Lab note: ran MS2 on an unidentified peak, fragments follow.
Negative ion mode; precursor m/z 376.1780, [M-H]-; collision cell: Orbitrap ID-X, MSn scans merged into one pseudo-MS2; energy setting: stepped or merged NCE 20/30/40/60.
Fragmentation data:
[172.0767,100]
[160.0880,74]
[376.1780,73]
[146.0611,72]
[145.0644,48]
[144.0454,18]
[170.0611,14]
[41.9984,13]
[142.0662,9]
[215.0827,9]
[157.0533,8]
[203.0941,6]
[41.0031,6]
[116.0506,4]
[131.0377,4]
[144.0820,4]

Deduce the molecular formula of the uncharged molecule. C21H23N5O2
Functional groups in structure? amide; lactam; benzene ring; pyridine; pyrazole
Enter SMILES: Cc1nc2c(cc1C(=O)NC(C)c1ccc3c(c1)CCC(=O)N3)c(C)nn2C
